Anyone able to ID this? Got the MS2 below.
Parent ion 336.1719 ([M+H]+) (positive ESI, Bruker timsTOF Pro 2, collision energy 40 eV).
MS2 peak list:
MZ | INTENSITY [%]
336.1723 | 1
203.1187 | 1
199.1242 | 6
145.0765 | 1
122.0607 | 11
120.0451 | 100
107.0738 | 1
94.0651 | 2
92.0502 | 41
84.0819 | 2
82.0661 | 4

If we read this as [M+H]+, the neutral should be 336.1719 - 1.0073 = 335.1646 Da.
Mass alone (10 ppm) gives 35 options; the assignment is C20H21N3O2, error +3.7 ppm, RDBE 12.
Fragment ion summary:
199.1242 C13H15N2+, loss of C7H7NO2
122.0607 C7H8NO+, loss of C13H14N2O
120.0451 C7H6NO+, loss of C13H16N2O
92.0502 C6H6N+, loss of C14H16N2O2
82.0661 C5H8N+, loss of C15H14N2O2
Q: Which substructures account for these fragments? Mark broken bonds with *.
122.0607 *C(=O)c1ccc(C)nc1
120.0451 *C(=O)c1ccc(C)nc1
92.0502 *c1ccc(C)nc1
82.0661 *C1CCN(*)CC1
Record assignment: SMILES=C1CN(C(=O)c2ccc(C)nc2)CCC1C1C(=O)Nc2ccccc21; formula=C20H21N3O2
